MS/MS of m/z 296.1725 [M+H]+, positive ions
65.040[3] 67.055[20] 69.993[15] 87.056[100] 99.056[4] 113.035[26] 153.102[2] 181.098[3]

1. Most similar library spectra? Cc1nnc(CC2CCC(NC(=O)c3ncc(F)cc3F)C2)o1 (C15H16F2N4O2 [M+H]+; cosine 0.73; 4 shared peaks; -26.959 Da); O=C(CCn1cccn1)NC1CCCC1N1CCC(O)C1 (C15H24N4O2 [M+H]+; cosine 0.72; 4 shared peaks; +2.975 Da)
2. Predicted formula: C13H21N5O3
3. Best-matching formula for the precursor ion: C13H22N5O3+
4. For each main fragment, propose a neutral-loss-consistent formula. 181.098 C9H13N2O2+; 113.035 C4H5N2O2+; 99.056 C4H7N2O+; 87.056 C3H7N2O+; 67.055 C5H7+
5. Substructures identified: carboxylic acid; urea
6. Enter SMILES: CCc1nncn1CCNC(=O)NC1CCC(C(=O)O)C1
7. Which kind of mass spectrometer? Bruker timsTOF Pro 2
8. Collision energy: 60 eV
9. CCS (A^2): 165.2
